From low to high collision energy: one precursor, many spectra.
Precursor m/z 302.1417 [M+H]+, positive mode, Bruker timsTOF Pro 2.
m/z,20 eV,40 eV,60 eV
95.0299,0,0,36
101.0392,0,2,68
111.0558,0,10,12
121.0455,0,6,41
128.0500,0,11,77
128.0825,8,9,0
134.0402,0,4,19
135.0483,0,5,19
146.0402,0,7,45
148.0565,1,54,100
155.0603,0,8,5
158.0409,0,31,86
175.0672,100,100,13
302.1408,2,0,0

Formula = C15H16FN5O
Smiles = CCCc1nnc(NCc2c[nH]nc2-c2ccccc2F)o1
